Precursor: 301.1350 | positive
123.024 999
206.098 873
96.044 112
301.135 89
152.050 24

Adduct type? [M+H]+
Which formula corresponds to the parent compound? C17H17FN2O2
The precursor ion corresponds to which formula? C17H18FN2O2+
Major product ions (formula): 206.098 C12H13FNO+, 123.024 C7H4FO+, 96.044 C5H6NO+
Resolved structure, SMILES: O=C(c1ccccc1F)N1CCC(Oc2ccccn2)CC1
Instrument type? Orbitrap ID-X
CE: stepped or merged NCE 15/20/60
